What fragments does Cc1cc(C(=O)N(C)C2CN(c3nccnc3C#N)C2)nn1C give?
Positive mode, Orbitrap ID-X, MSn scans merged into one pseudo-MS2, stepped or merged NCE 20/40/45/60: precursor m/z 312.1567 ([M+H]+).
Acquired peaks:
strong (>30%): 141.066 159.066 [C8H7N4+] 312.157 [C15H18N7O+]
medium (5-30%): 52.018 [C3H2N+] 53.039 [C4H5+] 54.034 [C3H4N+] 123.055 [C6H7N2O+] 132.055 [C7H6N3+]
